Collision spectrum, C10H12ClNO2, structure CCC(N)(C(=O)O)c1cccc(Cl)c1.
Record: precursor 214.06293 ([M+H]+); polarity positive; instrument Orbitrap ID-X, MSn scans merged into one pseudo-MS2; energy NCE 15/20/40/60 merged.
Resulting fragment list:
strong (>30%): 43.01782 57.03339 95.04895 113.01510 125.01509 141.01007 169.04150
medium (5-30%): 51.02289 77.03836 116.06185 153.04648 197.03651
